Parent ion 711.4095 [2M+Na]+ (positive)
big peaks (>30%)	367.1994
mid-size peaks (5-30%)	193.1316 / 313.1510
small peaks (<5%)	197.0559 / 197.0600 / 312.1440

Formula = C20H28N2O3
Groups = amide, benzene ring
Smiles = CC(C)C(=O)N1CCCN(C(=O)c2ccccc2OCC2CC2)CC1
Instrument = Bruker timsTOF Pro 2
Collision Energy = 60 eV
Ccs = 264.2
